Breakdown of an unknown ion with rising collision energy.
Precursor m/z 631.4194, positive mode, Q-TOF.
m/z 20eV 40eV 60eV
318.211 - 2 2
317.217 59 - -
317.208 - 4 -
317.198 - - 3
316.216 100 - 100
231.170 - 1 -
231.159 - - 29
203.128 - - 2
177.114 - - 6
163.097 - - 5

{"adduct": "[2M+H]+", "formula": "C17H25N5O", "smiles": "O=C1CCCN1C1CCCN(c2cc(NC3CC3)ncn2)CC1"}
